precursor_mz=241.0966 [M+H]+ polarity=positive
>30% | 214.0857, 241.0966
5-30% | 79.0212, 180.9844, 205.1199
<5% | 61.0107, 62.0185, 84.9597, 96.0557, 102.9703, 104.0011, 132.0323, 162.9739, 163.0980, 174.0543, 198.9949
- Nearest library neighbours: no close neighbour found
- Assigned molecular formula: C9H13ClN6
- Identify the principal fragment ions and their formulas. 214.0857 C8H13ClN5+; 205.1199 C9H13N6+; 174.0543 C5H9ClN5+
- Compound: Cyanazine
- Connectivity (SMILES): CCNc1nc(Cl)nc(NC(C)(C)C#N)n1
- MS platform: Orbitrap ID-X
- CE: NCE 20%
